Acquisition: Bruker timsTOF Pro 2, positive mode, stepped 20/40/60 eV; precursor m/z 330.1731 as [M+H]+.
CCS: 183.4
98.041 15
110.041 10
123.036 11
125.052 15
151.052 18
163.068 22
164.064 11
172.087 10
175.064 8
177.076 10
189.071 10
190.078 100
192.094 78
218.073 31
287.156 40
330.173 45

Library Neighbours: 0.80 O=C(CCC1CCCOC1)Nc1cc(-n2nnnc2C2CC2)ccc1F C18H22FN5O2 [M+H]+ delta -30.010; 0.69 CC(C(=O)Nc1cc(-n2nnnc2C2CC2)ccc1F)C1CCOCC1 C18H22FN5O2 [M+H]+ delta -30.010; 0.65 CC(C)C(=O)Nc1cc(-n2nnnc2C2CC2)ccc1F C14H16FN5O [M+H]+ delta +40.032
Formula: C17H20FN5O
Fragments: 189.071 C12H10FO+; 110.041 C6H5FN+
Smiles: CC(CC(=O)Nc1cc(-n2nnnc2C2CC2)ccc1F)C1CC1
